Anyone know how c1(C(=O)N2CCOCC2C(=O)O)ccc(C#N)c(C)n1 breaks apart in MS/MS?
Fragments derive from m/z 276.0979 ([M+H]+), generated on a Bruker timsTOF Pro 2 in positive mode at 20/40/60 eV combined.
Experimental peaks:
86.0609 -> 6
90.0347 -> 21
117.0456 -> 70
135.0560 -> 8
145.0404 -> 13
159.0557 -> 2
230.0937 -> 100
276.0984 -> 9
